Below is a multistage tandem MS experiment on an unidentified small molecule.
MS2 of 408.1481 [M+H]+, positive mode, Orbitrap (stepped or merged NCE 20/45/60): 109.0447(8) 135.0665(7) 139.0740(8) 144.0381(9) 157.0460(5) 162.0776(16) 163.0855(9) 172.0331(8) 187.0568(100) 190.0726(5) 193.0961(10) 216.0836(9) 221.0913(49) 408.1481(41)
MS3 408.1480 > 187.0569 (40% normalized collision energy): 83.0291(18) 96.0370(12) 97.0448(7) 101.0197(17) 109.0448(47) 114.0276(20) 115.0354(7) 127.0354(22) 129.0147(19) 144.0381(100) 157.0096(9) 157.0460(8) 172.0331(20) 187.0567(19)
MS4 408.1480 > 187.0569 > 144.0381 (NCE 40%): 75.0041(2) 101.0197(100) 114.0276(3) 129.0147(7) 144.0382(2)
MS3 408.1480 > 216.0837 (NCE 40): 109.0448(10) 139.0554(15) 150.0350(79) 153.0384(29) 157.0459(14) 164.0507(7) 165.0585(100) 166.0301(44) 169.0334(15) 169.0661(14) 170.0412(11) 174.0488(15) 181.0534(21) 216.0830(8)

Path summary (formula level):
C18H20F2N5O4+ -(C9H11N5O2)-> C9H9F2O2+ -(C2H3O)-> C7H6F2O+
- what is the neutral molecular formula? C18H19F2N5O4
- SMILES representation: COc1cc(OC)c(F)c(COc2cnc(Nc3cnn(CCO)c3)nc2)c1F
